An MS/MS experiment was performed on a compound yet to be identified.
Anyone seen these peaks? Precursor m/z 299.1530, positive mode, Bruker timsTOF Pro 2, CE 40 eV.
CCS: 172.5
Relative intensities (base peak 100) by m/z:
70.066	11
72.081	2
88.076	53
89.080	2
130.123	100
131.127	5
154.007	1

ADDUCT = [M+H]+
NEUTRAL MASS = 298.1448
PRECURSOR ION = C15H24ClN2O2+
FRAGMENTS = 130.123 C7H16NO+, 88.076 C4H10NO+, 70.066 C4H8N+
FORMULA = C15H23ClN2O2
RDBE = 5
GROUPS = amide, alcohol, tertiary amine, benzene ring, aryl chloride
SMILES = CC(O)CN(CCC(=O)Nc1ccccc1Cl)C(C)C
